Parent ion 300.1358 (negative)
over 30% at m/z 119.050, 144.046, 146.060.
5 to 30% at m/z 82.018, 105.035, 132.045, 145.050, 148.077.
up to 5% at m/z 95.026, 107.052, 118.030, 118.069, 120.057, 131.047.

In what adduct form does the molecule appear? [M-H]-. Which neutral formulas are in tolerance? C16H19N3O3 (+1.4 ppm), C11H22F3N3OS (-1.6 ppm), C16H22ClF2N (+7.3 ppm), C10H24ClN3O5 (+8.7 ppm); 31 CHNOPSFCl formulas within 10 ppm. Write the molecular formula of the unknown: C16H19N3O3. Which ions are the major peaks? 148.077 C9H10NO-, 146.060 C9H8NO-, 144.046 C9H6NO-, 132.045 C8H6NO-, 119.050 C8H7O-, 105.035 C7H5O-, 95.026 C4H3N2O-, 82.018 C3H2N2O-. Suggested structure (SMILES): Cc1noc(CCCC(=O)N2CCc3ccc(O)cc3C2)n1. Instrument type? Bruker timsTOF Pro 2. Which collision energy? 60 eV. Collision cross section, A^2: 175.3.
